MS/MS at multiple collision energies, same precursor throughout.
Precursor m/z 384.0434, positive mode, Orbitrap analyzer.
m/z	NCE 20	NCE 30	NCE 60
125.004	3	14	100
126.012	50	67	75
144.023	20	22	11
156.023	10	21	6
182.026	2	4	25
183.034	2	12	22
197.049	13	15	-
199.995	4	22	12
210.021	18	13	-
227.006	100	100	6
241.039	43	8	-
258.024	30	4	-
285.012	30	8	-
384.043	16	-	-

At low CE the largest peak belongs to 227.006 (C7H7N4OS2+); by high CE, 125.004 (C4H3N3S+) is largest.
Identify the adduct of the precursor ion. [M+H]+. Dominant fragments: 285.012 C9H9N4O3S2+; 241.039 C8H9N4O3S+; 227.006 C7H7N4OS2+; 197.049 C7H9N4OS+; 183.034 C6H7N4OS+; 156.023 C5H6N3OS+; 144.023 C4H6N3OS+; 126.012 C4H4N3S+. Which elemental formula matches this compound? C13H13N5O5S2. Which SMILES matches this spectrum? CON=C(C(=O)NC1C(=O)N2C(C(=O)O)=CCSC12)c1csc(N)n1. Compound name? ceftizoxime.
